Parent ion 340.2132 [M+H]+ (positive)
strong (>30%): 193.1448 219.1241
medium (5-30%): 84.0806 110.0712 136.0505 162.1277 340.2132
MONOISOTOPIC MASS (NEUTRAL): 339.2059. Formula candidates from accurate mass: C19H25N5O (0.0 ppm), C15H30FNO6 (+0.6 ppm), C18H29NO5 (+4.0 ppm), C16H31F2NO2S (+4.6 ppm); 11 CHNOPSFCl formulas within 5 ppm. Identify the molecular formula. C19H25N5O. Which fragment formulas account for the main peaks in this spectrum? 219.1241 C11H15N4O+, 193.1448 C10H17N4+, 110.0712 C5H8N3+, 84.0806 C5H10N+. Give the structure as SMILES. C1CN(C(=O)Nc2ccc(C)c(C)c2)CCC1Nc1cc(C)ncn1. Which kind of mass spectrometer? Orbitrap ID-X. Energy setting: NCE 30%.
